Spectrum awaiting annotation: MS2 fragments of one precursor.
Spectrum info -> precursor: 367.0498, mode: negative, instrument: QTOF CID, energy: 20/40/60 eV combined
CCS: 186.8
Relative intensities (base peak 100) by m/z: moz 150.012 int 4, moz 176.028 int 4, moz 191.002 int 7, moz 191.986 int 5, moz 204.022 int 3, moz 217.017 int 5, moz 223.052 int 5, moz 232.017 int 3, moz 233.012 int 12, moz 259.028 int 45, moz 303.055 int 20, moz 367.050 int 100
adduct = [M-H]-
formula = C16H14ClFN2O5
rdbe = 10
smiles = Cc1onc(-c2c(F)cccc2Cl)c1C(=O)N1CCOC(C(=O)O)C1
